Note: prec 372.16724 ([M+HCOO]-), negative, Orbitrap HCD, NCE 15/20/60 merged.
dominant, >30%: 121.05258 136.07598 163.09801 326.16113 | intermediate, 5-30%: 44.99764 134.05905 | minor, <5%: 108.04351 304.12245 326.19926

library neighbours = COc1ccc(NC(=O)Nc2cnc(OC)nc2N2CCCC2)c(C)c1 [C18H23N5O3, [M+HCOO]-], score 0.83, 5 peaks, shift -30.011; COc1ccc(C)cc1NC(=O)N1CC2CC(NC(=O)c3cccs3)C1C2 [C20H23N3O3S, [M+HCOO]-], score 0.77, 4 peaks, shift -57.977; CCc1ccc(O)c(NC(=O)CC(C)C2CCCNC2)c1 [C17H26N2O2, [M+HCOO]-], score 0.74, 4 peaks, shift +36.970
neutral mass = 327.1695
formula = C17H21N5O2
fragments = 326.16113 C17H20N5O2-, 121.05258 C5H5N4-, 108.04351 C4H4N4-
smiles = COc1ccc(C)cc1NC(=O)Nc1cnc(N2CCCC2)nc1
